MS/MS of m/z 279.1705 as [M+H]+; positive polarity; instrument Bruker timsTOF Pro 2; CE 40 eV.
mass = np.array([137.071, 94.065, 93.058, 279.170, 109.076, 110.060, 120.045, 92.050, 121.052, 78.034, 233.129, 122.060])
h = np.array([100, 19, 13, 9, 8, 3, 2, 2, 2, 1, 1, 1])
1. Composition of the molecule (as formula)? C15H22N2O3
2. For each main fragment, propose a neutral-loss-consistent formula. 137.071 C7H9N2O+, 110.060 C6H8NO+, 109.076 C6H9N2+, 94.065 C6H8N+, 93.058 C6H7N+
3. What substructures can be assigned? amide, alcohol, pyridine
4. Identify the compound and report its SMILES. Cc1cc(C(=O)NC(CCO)C2CCOCC2)ccn1
